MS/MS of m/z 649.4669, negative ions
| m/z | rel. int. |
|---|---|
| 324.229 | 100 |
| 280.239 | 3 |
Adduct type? [2M-H]-
Best-fit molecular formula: C17H31N3O3
What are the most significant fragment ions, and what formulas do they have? 324.229 C17H30N3O3-, 280.239 C16H30N3O-
Write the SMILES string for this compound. CCC(C(=O)O)N1CCN(CC(=O)NC2CCCC(C)C2)CC1
MS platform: Bruker timsTOF Pro 2
Energy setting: 60 eV
Collision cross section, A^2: 258.9
